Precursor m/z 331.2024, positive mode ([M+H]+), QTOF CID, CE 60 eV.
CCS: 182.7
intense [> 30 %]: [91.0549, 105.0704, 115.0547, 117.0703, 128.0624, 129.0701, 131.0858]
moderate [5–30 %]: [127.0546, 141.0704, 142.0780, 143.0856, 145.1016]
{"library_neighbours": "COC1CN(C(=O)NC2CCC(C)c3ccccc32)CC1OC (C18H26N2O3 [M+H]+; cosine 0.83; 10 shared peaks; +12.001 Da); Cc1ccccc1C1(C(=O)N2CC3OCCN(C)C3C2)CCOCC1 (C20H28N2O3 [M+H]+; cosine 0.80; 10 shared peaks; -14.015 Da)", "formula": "C19H26N2O3", "fragments": "129.0701 C10H9+, 128.0624 C10H8+, 117.0703 C9H9+, 115.0547 C9H7+, 91.0549 C7H7+", "smiles": "c12ccccc1CCCCC21CCCN(CC(=O)NCC(=O)O)C1"}
